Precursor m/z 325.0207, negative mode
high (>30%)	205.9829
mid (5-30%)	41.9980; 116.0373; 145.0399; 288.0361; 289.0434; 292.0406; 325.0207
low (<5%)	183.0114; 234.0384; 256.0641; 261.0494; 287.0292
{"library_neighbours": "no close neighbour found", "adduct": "[M-H]-", "candidate_formulas": "C17H11ClN2OS (-0.3 ppm), C8H15N4O4PS2 (+2.3 ppm), C10H2F4N8O (-2.4 ppm); 50 CHNOPSFCl formulas within 5 ppm", "formula": "C17H11ClN2OS", "fragments": "289.0434 C17H9N2OS-; 261.0494 C16H9N2S-; 116.0373 C7H4N2-; 41.9980 CNO-", "smiles": "O=c1nc(Cc2csc3ccc(Cl)cc23)[nH]c2ccccc12", "instrument": "Orbitrap ID-X", "collision_energy": "NCE 60%"}
